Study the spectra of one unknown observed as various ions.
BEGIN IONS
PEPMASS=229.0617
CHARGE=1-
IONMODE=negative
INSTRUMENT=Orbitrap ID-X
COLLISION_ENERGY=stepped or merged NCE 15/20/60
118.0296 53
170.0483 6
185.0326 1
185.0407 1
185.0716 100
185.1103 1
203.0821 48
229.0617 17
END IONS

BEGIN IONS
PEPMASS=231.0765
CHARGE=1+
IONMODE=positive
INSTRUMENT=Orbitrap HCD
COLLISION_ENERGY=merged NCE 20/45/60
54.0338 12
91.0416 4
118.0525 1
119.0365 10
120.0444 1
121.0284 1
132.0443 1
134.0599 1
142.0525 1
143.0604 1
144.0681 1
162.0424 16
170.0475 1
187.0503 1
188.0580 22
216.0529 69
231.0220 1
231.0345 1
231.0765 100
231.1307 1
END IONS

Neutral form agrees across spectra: 230.0690 from 229.0617 as [M-H]-; 230.0692 from 231.0765 as [M+H]+.
Formula	C12H10N2O3
Fragments	from the [M+H]+ precursor, 216.0529 C11H8N2O3+, 188.0580 C10H8N2O2+
Smiles	c1(-c2ncc(C(=O)O)cn2)ccccc1OC
